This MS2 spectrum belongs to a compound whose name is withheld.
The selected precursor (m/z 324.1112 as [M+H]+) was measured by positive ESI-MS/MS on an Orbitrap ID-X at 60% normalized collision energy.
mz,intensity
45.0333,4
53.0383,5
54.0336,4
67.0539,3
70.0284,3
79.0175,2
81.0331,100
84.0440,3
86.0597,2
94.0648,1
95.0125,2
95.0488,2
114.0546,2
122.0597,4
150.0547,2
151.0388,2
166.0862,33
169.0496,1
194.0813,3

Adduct [M+H]+ -> M = 324.1112 - 1.0073 = 323.1039 Da
Mass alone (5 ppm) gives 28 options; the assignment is C15H18ClN3O3, error +0.8 ppm, RDBE 8.
Assign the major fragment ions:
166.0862 C9H12NO2+, loss of C6H7ClN2O
122.0597 C7H8NO+, loss of C8H11ClN2O2
81.0331 C5H5O+, loss of C10H14ClN3O2
70.0284 C3H4NO+, loss of C12H15ClN2O2
54.0336 C3H4N+, loss of C12H15ClN2O3
53.0383 C4H5+, loss of C11H14ClN3O3
45.0333 C2H5O+, loss of C13H14ClN3O2
Substructure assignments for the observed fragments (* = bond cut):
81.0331 *Cc1ccc(*)o1
Assigned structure O1CCN(C(=O)c2ccc(Cn3nc(C)c(Cl)c3C)o2)CC1; molecular formula C15H18ClN3O3.
